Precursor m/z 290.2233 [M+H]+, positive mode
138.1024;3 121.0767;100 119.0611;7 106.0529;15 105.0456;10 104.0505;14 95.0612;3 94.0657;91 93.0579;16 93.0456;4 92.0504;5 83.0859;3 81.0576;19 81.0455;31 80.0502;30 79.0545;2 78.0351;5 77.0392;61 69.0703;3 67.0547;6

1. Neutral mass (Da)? 289.2154
2. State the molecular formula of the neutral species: C17H27N3O
3. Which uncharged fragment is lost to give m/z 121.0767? C10H19NO
4. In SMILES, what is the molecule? CC(C)C1CCC(C(=O)NC2CCc3[nH]ncc3C2)CC1
5. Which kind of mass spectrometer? Bruker timsTOF Pro 2
6. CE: 60 eV
7. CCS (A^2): 183.5
